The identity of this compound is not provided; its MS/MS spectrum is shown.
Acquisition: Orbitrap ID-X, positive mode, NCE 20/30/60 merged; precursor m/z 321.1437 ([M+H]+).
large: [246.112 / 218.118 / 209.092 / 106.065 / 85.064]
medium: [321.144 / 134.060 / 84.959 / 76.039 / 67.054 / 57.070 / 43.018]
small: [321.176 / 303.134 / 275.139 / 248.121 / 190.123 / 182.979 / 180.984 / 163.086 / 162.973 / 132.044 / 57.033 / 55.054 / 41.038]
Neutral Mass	320.1372
Precursor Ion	C16H21N2O5+
Fragments	246.112 C14H16NO3+, 218.118 C13H16NO2+, 209.092 C10H13N2O3+, 134.060 C8H8NO+, 106.065 C7H8N+, 85.064 C5H9O+, 67.054 C5H7+, 57.070 C4H9+
Neutral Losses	C2H5NO2 (glycine) to 246.112
Diagnostic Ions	57.070 = butyl cation
Formula	C16H20N2O5
Rdbe	8
Groups	carboxylic acid; amide; benzene ring
Smiles	C1CCOC(C(=O)Nc2ccc(CC(=O)NCC(=O)O)cc2)C1
